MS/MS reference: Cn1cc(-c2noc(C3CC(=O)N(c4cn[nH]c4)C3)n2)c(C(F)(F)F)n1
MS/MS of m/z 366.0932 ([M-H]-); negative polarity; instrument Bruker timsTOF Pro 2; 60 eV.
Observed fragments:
       m/e  intensity Annotation
    92.026         46    C4H2N3-
   106.041         22    C5H4N3-
   108.021         23   C4H2N3O-
   118.040         91    C6H4N3-
   120.056        100    C6H6N3-
   122.011         24
   148.051         84   C7H6N3O-
   174.016         99
CCS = 178.1
